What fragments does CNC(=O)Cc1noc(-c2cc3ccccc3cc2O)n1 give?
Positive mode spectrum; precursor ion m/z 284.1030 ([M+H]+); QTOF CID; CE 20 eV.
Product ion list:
114.0664:389 170.0603:40 171.0443:999 182.0592:23 184.0743:23 188.0706:36 210.0553:24 225.0659:48 227.0821:435 241.0973:21 253.0613:70 266.0928:147 284.1038:365
